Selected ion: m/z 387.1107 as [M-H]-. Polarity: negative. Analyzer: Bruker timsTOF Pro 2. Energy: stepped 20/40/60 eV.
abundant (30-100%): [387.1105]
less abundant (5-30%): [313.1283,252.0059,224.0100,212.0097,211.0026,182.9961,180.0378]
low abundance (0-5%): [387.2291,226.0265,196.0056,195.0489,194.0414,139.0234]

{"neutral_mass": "388.1169", "precursor_ion": "C19H17F2N4OS-", "fragments": "252.0059 C10H4F2N3OS-, 226.0265 C9H6F2N3S-, 224.0100 C9H4F2N3S-, 212.0097 C8H4F2N3S-, 180.0378 C8H4F2N3-", "formula": "C19H18F2N4OS", "rdbe": "12", "groups": "amide; thioether; benzene ring; aryl fluoride", "smiles": "O=C(CSc1n[nH]c(-c2cc(F)cc(F)c2)n1)NCCCc1ccccc1", "name": "2-{[5-(3,5-difluorophenyl)-1H-1,2,4-triazol-3-yl]sulfanyl}-N-(3-phenylpropyl)acetamide"}
